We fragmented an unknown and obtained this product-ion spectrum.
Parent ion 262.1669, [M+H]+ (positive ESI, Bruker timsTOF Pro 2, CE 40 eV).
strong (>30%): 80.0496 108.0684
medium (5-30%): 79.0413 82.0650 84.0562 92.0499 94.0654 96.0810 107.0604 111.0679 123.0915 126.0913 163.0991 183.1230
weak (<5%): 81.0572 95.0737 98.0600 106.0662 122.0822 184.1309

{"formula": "C13H19N5O", "smiles": "COC1CN(Cc2cc[nH]c2)CC1c1cn(C)nn1", "name": "4-[(3S,4S)-4-methoxy-1-[(1H-pyrrol-3-yl)methyl]pyrrolidin-3-yl]-1-methyl-1H-1,2,3-triazole"}
